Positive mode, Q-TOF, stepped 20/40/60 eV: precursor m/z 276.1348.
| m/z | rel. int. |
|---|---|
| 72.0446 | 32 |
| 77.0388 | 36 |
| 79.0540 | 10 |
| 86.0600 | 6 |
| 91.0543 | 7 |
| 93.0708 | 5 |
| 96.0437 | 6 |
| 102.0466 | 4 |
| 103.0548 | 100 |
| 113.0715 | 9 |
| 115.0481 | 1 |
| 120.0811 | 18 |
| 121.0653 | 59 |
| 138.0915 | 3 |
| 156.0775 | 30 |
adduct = [M+H]+
formula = C14H17N3O3
fragments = 121.0653 C8H9O+; 103.0548 C8H7+; 77.0388 C6H5+
groups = alcohol, urea, benzene ring
smiles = Cc1noc(C)c1NC(=O)NC(CO)c1ccccc1
